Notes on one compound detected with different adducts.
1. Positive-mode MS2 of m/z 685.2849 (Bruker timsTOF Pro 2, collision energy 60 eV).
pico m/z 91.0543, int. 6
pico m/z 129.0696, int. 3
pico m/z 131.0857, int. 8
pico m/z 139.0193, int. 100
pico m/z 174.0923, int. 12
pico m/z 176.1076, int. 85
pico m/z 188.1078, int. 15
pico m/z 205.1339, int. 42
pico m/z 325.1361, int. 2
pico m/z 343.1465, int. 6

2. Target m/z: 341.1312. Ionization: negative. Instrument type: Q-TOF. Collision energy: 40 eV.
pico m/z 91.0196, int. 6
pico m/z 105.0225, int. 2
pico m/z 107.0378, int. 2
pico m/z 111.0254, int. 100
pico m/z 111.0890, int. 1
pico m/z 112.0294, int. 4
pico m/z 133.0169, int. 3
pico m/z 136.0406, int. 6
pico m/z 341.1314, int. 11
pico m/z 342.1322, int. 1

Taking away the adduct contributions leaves 342.1388 from 685.2849 as [2M+H]+, 342.1385 from 341.1312 as [M-H]-.
1. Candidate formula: C19H19FN2O3
2. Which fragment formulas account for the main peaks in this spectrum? from the [M-H]- precursor, 136.0406 C7H6NO2-, 133.0169 C7H3NO2-, 111.0254 C6H4FO-
3. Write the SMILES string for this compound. CN1C(=O)CC(CNC(=O)c2ccc(O)cc2F)C1c1ccccc1
